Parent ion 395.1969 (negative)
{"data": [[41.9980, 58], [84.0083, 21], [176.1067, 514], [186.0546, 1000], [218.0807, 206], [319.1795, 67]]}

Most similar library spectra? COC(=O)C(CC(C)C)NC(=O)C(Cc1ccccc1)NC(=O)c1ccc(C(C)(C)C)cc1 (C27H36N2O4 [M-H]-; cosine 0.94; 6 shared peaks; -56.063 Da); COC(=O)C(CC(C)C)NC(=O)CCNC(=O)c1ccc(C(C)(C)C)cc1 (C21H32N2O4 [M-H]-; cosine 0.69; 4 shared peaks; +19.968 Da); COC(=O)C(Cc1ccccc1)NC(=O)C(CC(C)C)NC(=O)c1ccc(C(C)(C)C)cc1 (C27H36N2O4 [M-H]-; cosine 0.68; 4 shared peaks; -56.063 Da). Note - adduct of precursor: [M-H]-. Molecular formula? C23H28N2O4. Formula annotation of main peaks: 41.9980 CNO-. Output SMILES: c1cc(C(C)(C)C)ccc1C(=O)NC(Cc1ccccc1)C(=O)NCC(=O)OC. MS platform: Orbitrap ID-X. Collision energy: NCE 30.
